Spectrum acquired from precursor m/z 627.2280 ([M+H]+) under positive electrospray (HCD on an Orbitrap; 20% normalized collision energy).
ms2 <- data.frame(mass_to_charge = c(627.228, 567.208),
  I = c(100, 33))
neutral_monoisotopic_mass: 626.2188
Formula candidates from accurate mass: C27H40F2O12S (-0.2 ppm), C31H32F2N4O8 (+3.0 ppm), C41H33F2O2P (+3.4 ppm), C22H38ClF3N4O11 (+4.7 ppm); 433 CHNOPSFCl formulas within 5 ppm
Candidate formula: C31H32F2N4O8
What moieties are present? carboxylic acid; amide; alcohol; aniline nitrogen; carbamate; benzene ring; pyridine
Molecular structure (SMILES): CC(=O)NCC1CN(c2ccc(OCC3(O)CCN(c4cc5c(cc4F)c(=O)c(C(=O)O)cn5C4CC4)CC3)c(F)c2)C(=O)O1
